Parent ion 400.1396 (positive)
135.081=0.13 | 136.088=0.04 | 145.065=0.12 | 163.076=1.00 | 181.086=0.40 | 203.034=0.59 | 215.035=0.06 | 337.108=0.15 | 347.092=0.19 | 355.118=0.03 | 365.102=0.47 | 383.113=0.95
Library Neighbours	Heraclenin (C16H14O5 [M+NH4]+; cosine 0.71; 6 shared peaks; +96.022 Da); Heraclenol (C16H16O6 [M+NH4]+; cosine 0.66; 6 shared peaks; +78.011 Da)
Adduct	[M+NH4]+
Formula	C21H18O7
Name	2',3'-Epoxyindicolactone
Smiles	CC1=CC(CC2(C)OC2COc2c3occc3cc3ccc(=O)oc23)OC1=O
Instrument	Orbitrap ID-X
Collision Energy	NCE 15%
